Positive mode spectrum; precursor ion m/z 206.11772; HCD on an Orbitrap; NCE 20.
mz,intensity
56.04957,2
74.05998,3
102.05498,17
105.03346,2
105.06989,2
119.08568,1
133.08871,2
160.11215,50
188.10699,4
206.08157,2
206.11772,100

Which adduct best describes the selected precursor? [M+H]+. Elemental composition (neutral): C12H15NO2. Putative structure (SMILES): CC(C(=O)O)N1CCc2ccccc2C1.
